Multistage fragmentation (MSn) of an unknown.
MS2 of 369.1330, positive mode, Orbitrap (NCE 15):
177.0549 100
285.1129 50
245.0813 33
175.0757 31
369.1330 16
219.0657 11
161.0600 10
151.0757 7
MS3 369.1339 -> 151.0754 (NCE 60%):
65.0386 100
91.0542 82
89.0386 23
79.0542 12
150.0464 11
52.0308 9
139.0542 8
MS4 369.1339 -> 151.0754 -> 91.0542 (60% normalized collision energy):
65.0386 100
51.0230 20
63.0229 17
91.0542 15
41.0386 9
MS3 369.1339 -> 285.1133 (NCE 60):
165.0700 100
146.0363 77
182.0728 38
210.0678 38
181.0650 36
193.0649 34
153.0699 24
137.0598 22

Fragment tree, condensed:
C21H21O6+ -(C12H10O4)-> C9H11O2+ -(C2H4O2)-> C7H7+
- Which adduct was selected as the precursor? [M+H]+
- Top-ranked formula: C21H20O6
- What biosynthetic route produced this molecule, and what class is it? Shikimates and Phenylpropanoids > Diarylheptanoids
- What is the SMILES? COc1cc(C=CC(=O)CC(=O)C=Cc2ccc(O)c(OC)c2)ccc1O
- Name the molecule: curcumin
- Name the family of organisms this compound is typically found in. Zingiberaceae
